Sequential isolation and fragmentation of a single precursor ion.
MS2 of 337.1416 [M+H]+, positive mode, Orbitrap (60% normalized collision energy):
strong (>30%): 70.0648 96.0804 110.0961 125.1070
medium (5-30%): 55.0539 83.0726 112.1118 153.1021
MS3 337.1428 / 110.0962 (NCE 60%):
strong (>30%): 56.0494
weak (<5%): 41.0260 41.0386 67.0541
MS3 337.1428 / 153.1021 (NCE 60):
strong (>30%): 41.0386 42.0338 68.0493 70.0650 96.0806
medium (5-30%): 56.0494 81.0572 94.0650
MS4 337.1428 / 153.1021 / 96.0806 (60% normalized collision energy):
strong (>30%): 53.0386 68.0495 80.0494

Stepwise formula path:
C16H22ClN4O2+, minus C9H10ClN3O2 gives C7H12N+
C16H22ClN4O2+, minus C8H9ClN2O gives C8H13N2O+, minus C2H3NO gives C6H10N+
Give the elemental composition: C16H21ClN4O2. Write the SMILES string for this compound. O=C1C(N2CCC(Oc3ncc(Cl)cn3)CC2)CCN1C1CC1.
